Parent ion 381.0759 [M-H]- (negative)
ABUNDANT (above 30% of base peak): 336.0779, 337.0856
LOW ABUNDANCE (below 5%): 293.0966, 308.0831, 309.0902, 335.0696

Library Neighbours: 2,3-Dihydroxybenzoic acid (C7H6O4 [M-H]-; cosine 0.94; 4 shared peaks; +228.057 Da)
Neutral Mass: 382.0841
Formula: C24H14O5
Fragments: 337.0856 C23H13O3-, 336.0779 C23H12O3-
Class: Benzopyrans / 1-benzopyrans
Smiles: O=C1OC2(c3ccc(O)cc3Oc3cc(O)ccc32)c2cccc3cccc1c23
Name: Resorcinolnaphthalein
Instrument: Orbitrap ID-X
Collision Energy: NCE 30%
